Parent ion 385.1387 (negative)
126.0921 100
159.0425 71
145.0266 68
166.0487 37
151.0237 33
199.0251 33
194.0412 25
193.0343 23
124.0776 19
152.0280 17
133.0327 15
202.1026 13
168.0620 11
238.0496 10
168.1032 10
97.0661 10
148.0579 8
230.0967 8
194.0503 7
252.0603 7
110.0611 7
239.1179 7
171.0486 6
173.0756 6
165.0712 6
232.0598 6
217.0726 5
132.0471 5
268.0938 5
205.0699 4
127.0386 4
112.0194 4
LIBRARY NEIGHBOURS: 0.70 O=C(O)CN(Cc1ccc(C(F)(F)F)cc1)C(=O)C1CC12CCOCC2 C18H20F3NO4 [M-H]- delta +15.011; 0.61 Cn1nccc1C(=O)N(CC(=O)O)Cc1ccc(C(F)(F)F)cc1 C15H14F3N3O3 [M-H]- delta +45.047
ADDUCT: [M-H]-
FORMULA: C18H21F3N2O4
GROUPS: carboxylic acid; amide; benzene ring; piperidine; trifluoromethyl
SMILES: CC(=O)N1CCC(C(=O)N(CC(=O)O)Cc2ccc(C(F)(F)F)cc2)CC1
INSTRUMENT: Bruker timsTOF Pro 2
COLLISION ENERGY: 60 eV
CCS: 194.6
